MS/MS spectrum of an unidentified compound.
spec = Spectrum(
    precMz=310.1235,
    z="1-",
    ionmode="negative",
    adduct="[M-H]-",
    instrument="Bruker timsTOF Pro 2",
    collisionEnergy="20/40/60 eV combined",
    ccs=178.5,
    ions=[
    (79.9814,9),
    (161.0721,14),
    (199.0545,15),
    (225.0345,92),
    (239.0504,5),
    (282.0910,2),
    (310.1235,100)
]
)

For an [M-H]- ion, the uncharged species has mass 310.1235 + 1.0073 = 311.1308 Da.
35 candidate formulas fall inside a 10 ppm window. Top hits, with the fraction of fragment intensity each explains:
C14H21N3O3S +1.3 ppm, 100%
C12H23FNO5P +3.2 ppm, 100%
C12H26NO4PS -4.0 ppm, 100%
C8H22N7O2PS +4.6 ppm, 100%
Result: C14H21N3O3S (+1.3 ppm, RDBE 6). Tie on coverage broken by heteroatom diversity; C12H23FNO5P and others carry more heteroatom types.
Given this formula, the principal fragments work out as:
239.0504 C10H11N2O3S-, loss of C4H9N
225.0345 C9H9N2O3S-, loss of C5H11N
199.0545 C8H11N2O2S-, loss of C6H9NO
79.9814 H2NO2S-, loss of C14H18N2O
We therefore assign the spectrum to Cc1cc(S(N)(=O)=O)cc(NC(=O)CN(C)C2CC2)c1C, a compound of formula C14H21N3O3S.
